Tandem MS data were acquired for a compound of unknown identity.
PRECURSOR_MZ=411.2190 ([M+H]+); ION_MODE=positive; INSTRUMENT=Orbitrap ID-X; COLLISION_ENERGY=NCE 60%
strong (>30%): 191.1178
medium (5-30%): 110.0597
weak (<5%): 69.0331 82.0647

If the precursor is [M+H]+, then M = 411.2190 - 1.0073 = 410.2117 Da.
Of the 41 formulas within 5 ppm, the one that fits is C23H27FN4O2 (-0.2 ppm, RDBE 12).
Key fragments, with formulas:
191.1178 C11H15N2O+, loss of C12H13FN2O
82.0647 C5H8N+, loss of C18H20FN3O2
The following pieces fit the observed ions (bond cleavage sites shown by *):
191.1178 *CCc1c(C)nc2n(c1=O)CCCC2
82.0647 *C1CCN(*)CC1
What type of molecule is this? Pyridopyrimidines
Identity: risperidone, C23H27FN4O2, structure Cc1nc2n(c(=O)c1CCN1CCC(c3noc4cc(F)ccc34)CC1)CCCC2.
